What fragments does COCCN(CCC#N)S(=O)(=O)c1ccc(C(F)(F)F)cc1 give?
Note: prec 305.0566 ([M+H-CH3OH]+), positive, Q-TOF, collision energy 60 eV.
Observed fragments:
Intense (over 30%): [145.0263 [C7H4F3+]]
Moderate (5 to 30%): [75.0233 [C6H3+], 95.0294, 125.0201 [C7H3F2+]]
Faint (up to 5%): [119.0111]
